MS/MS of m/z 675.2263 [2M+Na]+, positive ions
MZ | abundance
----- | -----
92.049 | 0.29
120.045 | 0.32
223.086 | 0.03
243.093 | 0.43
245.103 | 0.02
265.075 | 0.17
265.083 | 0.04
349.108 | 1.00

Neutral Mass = 326.1179
Formula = C17H15FN4O2
Fragments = 349.108 C17H15FN4NaO2+; 243.093 C14H12FN2O+; 120.045 C7H6NO+; 92.049 C6H6N+
Name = N-[(2-fluorophenyl)(5-methyl-1,2,4-oxadiazol-3-yl)methyl]-6-methylpyridine-2-carboxamide
Smiles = Cc1cccc(C(=O)NC(c2noc(C)n2)c2ccccc2F)n1
Instrument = Bruker timsTOF Pro 2
Collision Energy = 60 eV
Ccs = 263.7
